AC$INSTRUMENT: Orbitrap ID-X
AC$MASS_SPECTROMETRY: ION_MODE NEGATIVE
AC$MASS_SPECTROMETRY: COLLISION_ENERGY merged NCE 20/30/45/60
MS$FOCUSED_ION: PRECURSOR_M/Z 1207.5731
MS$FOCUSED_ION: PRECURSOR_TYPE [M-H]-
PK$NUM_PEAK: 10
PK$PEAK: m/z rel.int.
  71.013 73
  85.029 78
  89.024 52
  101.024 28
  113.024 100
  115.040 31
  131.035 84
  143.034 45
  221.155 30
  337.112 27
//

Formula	C57H92O27
Groups	ester; alcohol; glycoside
Smiles	CC1OC(OC2C(OC(=O)C34CCC(C)(C)CC3C3=CCC5C6(C)CC(O)C(OC7OC(CO)C(O)C(O)C7O)C(C)(CO)C6C(O)CC5(C)C3(C)CC4)OCC(O)C2O)C(O)C(O)C1OC1OCC(O)C(OC2OCC(O)(CO)C2O)C1O
Name	Butyroside A
